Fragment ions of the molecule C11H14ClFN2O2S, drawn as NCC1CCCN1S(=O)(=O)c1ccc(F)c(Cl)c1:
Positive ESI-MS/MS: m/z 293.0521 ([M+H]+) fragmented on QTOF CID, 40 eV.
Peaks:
HIGH (30-100%): 128.991 / 156.997 / 192.953. MID (5-30%): 84.082. LOW (0-5%): 82.065 / 108.985 / 147.002.
CCS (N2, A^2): 166.7
